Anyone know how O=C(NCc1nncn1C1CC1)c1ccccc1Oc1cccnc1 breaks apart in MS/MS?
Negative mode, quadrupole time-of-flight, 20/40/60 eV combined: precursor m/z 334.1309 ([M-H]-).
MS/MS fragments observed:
81.0459 (20), 93.0343 (5), 93.0454 (3), 121.0280 (2), 174.0779 (14), 214.1102 (35), 225.0665 (9), 316.1212 (2), 334.1316 (100)
Collision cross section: 174.5
